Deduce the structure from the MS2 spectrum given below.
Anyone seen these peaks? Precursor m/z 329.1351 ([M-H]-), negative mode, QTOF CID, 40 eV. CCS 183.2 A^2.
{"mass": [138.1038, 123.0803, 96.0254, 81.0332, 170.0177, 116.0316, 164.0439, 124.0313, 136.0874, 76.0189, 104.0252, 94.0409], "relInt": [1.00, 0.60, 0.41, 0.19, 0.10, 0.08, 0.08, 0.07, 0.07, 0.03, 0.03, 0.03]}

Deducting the [M-H]- adduct from the precursor gives 329.1351 + 1.0073 = 330.1424 Da.
There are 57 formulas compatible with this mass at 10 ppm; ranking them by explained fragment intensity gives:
C15H21ClF2N4 +0.3 ppm, 100%
C13H17F3N6O +2.4 ppm, 100%
C15H26N2O2S2 -3.6 ppm, 100%
C13H20F2N6S -4.4 ppm, 100%
C16H16F2N6 +5.8 ppm, 100%
Tied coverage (C13H17F3N6O / C16H16F2N6). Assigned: C13H17F3N6O | +2.4 ppm | RDBE 7
MS2 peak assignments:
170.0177 C6H2F2N3O-, loss of C7H14FN3
164.0439 C5H5F3N3-, loss of C8H11N3O
138.1038 C7H12N3-, loss of C6H4F3N3O
124.0313 C5H3FN3-, loss of C8H13F2N3O
116.0316 C5H4F2N-, loss of C8H12FN5O
Bond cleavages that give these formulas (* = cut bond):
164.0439 *Nc1ccn(CC(F)(F)F)n1
138.1038 *Nc1cc(CCC)nn1C
Our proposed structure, CCCc1cc(NC(=O)Nc2ccn(CC(F)(F)F)n2)n(C)n1, matches the formula C13H17F3N6O.
